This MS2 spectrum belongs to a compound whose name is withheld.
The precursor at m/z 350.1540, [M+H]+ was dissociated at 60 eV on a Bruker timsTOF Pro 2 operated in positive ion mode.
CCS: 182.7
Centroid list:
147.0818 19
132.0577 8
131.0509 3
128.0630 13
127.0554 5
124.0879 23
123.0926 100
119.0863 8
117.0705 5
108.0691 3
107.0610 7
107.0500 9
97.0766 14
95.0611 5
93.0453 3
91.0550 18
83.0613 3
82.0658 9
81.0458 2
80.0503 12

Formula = C17H23N3O3S
Smiles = Cc1nn(C)cc1C(C)NS(=O)(=O)CCc1ccc2c(c1)CCO2
